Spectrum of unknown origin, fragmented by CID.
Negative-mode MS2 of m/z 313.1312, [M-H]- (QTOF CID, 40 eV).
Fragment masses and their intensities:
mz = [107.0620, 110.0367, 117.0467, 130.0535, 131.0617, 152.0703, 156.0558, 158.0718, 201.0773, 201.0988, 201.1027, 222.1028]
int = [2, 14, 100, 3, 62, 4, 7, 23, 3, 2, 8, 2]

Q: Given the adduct [M-H]-, what is the neutral mass? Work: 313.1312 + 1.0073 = 314.1385 Da.
Mass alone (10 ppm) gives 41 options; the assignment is C16H18N4O3, error +1.9 ppm, RDBE 10.
Observed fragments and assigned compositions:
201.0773 C10H9N4O-, loss of C6H8O2
158.0718 C9H8N3-, loss of C7H9NO3
156.0558 C9H6N3-, loss of C7H11NO3
110.0367 C4H4N3O-, loss of C12H13NO2
Rough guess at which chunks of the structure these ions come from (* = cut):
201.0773 *Nc1ccccc1-n1ccc(C(N)=O)n1
158.0718 *Nc1ccccc1-n1ccc(*)n1
156.0558 *Nc1ccccc1-n1ccc(*)n1
110.0367 *n1ccc(C(N)=O)n1
Structure: c1(C(N)=O)ccn(-c2ccccc2NC(=O)C2CCOCC2)n1 (C16H18N4O3).
